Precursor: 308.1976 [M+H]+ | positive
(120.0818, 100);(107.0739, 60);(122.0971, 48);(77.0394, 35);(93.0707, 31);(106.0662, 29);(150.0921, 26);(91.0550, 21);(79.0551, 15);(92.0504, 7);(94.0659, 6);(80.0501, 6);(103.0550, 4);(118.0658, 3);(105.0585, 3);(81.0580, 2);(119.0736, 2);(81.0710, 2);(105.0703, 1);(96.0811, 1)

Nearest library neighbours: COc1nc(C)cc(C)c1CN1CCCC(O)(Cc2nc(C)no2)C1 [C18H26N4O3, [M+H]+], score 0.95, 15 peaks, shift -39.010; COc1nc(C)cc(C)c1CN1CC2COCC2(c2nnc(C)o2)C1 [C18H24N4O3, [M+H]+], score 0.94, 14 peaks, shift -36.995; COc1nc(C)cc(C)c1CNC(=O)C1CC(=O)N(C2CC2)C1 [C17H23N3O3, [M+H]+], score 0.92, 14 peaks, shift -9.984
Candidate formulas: C13H26FN3O4 (-1.3 ppm), C16H25N3O3 (+2.4 ppm), C15H30ClNO3 (-3.6 ppm), C11H23F2N7O (-9.4 ppm); 14 CHNOPSFCl formulas within 10 ppm
Molecular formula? C16H25N3O3
Assigned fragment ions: 122.0971 C8H12N+, 120.0818 C8H10N+, 107.0739 C7H9N+
Output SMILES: COc1nc(C)cc(C)c1CN1CCCC(O)(CC(N)=O)C1
MS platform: Bruker timsTOF Pro 2
Energy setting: 60 eV
Collision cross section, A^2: 170.7
